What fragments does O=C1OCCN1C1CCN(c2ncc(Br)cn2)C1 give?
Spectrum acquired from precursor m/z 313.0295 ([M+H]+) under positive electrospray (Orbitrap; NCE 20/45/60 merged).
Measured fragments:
s (> 30 %) | 225.998 [C8H9BrN3+] 313.030 [C11H14BrN4O2+]
m (5–30 %) | 96.044 [C5H6NO+] 174.950 185.966 [C5H5BrN3+] 210.974 223.982 [C8H7BrN3+]
w (≤ 5 %) | 68.049 [C4H6N+] 173.966 [C4H5BrN3+] 183.951 [C5H3BrN3+] 266.988 [C9H8BrN4O+] 284.998 [C9H10BrN4O2+]
